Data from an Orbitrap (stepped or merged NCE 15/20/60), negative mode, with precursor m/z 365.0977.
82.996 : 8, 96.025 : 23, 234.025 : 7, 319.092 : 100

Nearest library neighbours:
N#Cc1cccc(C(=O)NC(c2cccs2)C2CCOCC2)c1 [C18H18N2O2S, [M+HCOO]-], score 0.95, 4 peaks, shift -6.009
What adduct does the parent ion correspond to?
[M+HCOO]-
Mass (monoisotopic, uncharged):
320.0995
Formula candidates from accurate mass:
C16H17FN2O2S (+0.1 ppm), C15H16N2O6 (-4.2 ppm), C18H18ClFO2 (+4.9 ppm); 33 CHNOPSFCl formulas within 5 ppm
Molecular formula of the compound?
C16H17FN2O2S
Note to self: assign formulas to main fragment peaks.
319.092 C16H16FN2O2S-, 96.025 C5H3FN-, 82.996 C4H3S-
Enter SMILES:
O=C(NC(c1cccs1)C1CCOCC1)c1cncc(F)c1
